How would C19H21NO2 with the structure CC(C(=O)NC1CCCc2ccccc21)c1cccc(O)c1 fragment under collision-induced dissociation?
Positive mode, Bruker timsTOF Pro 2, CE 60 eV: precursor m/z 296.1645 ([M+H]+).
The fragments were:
strong (>30%): 91.0550 131.0860
medium (5-30%): 77.0394 103.0550 115.0549 116.0627 121.0655 129.0701
